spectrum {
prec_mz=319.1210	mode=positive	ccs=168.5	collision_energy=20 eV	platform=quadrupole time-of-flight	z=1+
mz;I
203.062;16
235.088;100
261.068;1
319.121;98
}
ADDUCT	[M+H]+
NEUTRAL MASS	318.1128
CANDIDATE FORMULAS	C15H15FN4O3 (+2.8 ppm), C15H18N4O2S (-4.2 ppm), C13H15ClN8 (+9.1 ppm); 61 CHNOPSFCl formulas within 10 ppm
FORMULA	C15H15FN4O3
PRECURSOR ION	C15H16FN4O3+
FRAGMENTS	235.088 C12H12FN2O2+; 203.062 C11H8FN2O+
SMILES	o1c(N2CC(OC)CC2c2nc(C)no2)nc2cc(F)ccc12
